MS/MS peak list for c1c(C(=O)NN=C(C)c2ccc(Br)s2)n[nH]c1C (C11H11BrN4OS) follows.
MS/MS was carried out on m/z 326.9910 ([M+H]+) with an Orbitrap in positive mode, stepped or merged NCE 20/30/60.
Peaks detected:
326.9911	61	C11H12BrN4OS+
218.9589	22	C6H8BrN2S+
201.9322	100	C6H5BrNS+
174.9213	12
165.0771	7	C7H9N4O+
160.9054	11	C4H2BrS+
148.9054	8
123.0135	12	C6H5NS+
116.9333	19
109.0394	44	C5H5N2O+
81.9870	15	C4H2S+
